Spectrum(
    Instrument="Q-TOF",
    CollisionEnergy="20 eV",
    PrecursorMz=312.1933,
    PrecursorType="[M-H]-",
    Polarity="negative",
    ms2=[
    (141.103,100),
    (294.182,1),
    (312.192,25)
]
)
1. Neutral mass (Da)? 313.2002
2. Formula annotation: C15H27N3O4
3. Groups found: amide; methoxy; urea; piperidine
4. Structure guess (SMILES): COCC(NC(=O)N1CCCC(CC(N)=O)C1)C1CCCO1
